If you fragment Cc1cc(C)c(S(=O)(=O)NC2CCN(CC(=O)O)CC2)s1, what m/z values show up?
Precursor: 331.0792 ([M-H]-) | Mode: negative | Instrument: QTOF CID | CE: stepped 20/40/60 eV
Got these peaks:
DOMINANT (> 30 %):
287.090 331.080
INTERMEDIATE (5–30 %):
111.027 190.000 230.032
MINOR (≤ 5 %):
77.966 110.019 174.989 176.062 177.070 273.074
Ion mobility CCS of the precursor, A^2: 175.5
